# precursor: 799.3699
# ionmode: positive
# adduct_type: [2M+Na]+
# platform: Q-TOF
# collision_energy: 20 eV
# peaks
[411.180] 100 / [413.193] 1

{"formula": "C23H24N4O2", "fragments": "411.180 C23H24N4NaO2+"}
